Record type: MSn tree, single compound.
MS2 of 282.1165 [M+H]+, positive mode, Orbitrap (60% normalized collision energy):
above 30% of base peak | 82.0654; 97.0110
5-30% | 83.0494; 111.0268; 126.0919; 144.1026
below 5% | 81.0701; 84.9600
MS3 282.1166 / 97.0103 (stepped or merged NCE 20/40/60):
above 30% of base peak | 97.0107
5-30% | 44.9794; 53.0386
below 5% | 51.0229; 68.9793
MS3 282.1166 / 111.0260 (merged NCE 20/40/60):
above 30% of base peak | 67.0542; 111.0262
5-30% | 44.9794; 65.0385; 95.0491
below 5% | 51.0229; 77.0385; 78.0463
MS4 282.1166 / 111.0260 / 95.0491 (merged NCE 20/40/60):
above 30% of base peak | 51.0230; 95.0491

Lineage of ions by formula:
C14H20NO3S+, minus C9H15NO3 gives C5H5S+
C14H20NO3S+, minus C8H13NO3 gives C6H7S+
1. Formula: C14H19NO3S
2. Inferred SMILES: O=C(O)CC1CCN(C(=O)CCc2ccsc2)CC1
